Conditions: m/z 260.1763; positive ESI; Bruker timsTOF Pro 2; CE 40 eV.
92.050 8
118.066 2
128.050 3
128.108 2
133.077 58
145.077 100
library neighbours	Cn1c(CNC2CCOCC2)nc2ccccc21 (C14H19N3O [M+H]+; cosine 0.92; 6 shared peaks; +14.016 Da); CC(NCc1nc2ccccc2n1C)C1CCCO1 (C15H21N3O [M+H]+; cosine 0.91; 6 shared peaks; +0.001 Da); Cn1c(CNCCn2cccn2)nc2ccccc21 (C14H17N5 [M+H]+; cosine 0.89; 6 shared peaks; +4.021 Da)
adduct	[M+H]+
neutral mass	259.1685
candidate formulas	C15H21N3O (+2.2 ppm), C12H22FN3O2 (-2.2 ppm), C14H26ClNO (-4.9 ppm), C8H18FN9 (+8.1 ppm); 6 CHNOPSFCl formulas within 10 ppm
formula	C15H21N3O
fragments	145.077 C9H9N2+, 133.077 C8H9N2+, 128.050 C9H6N+
smiles	Cn1c(CNCC2CCCOC2)nc2ccccc21
